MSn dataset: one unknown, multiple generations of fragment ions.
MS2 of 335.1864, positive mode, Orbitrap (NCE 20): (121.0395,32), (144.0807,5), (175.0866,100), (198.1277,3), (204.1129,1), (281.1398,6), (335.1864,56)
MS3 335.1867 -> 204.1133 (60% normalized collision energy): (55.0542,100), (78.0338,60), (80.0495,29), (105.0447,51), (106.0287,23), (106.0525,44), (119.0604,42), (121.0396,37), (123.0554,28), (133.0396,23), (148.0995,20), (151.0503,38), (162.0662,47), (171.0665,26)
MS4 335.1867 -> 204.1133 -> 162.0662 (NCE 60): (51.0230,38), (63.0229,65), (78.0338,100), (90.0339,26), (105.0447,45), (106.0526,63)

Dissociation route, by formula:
C20H23N4O+ -(C9H9N)-> C11H14N3O+ -(C3H6)-> C8H8N3O+
Q: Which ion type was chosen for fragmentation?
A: [M+H]+
Q: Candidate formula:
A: C20H22N4O
Q: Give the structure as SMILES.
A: O=C(NCCc1c[nH]c2ccccc12)c1ccc(NCC2CC2)nc1
